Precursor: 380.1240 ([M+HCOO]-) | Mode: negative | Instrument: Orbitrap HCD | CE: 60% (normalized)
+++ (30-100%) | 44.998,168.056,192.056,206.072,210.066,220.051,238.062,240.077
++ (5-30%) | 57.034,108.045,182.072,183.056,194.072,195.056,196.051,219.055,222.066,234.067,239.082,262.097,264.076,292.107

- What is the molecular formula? C19H17N3O3
- Chemical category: Diazanaphthalenes / Benzodiazines
- Structure, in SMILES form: Cc1ccc(CNc2ncnc3ccc(-c4ccc(CO)o4)cc23)o1
